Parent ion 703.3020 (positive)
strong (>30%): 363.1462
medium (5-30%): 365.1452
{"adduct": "[2M+Na]+", "formula": "C15H24N4O3S", "precursor_ion": "C30H48N8NaO6S2+", "fragments": "363.1462 C15H24N4NaO3S+", "instrument": "Bruker timsTOF Pro 2", "collision_energy": "20/40/60 eV combined", "ccs": "249.6"}
